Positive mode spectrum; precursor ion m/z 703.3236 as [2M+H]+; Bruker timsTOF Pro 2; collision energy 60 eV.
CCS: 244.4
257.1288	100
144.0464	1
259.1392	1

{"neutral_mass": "351.1583", "formula": "C20H21N3O3", "fragments": "257.1288 C15H17N2O2+", "smiles": "COC1CC(COc2cccnc2)N(C(=O)c2cccc3cc[nH]c23)C1"}
